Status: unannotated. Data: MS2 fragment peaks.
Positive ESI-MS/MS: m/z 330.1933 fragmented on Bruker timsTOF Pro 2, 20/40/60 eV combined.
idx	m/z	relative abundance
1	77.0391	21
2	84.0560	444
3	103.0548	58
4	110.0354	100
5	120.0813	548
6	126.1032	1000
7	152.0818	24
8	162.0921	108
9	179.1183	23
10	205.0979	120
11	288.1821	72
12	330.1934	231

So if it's [M+H]+, the molecule itself is 330.1933 - 1.0073 = 329.1860 Da.
Of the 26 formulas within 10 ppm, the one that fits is C17H23N5O2 (+2.6 ppm, RDBE 9).
Explaining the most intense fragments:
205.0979 C11H13N2O2+, loss of C6H11N3
162.0921 C10H12NO+, loss of C7H12N4O
126.1032 C6H12N3+, loss of C11H12N2O2
120.0813 C8H10N+, loss of C9H14N4O2
84.0560 C3H6N3+, loss of C14H18N2O2
For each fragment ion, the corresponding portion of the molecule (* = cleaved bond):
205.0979 *C(=O)NCCc1ccc(NC(C)=O)cc1
162.0921 *CCc1ccc(NC(C)=O)cc1
126.1032 *Nc1cnn(C(C)C)c1
84.0560 *Nc1cnn(*)c1
The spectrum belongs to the C17H23N5O2 compound c1cc(NC(C)=O)ccc1CCNC(=O)Nc1cnn(C(C)C)c1.
